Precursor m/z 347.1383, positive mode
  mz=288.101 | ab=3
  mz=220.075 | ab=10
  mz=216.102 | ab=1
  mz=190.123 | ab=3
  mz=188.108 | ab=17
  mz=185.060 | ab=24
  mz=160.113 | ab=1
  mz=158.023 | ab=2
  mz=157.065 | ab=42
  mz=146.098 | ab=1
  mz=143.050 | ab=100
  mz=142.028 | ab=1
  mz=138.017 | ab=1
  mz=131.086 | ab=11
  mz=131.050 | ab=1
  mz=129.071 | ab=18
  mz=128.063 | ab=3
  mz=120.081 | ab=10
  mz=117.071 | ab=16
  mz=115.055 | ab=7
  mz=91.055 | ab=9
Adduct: [M+H]+. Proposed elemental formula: C16H18F4N2O2. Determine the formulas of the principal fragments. 288.101 C14H14F4NO+; 185.060 C12H9O2+. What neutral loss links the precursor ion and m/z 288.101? C2H5NO. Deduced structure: C1(=O)CCC(C(=O)NCC(F)(F)C(F)F)C(c2ccccc2)N1C. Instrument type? Bruker timsTOF Pro 2. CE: 40 eV. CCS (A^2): 175.1.
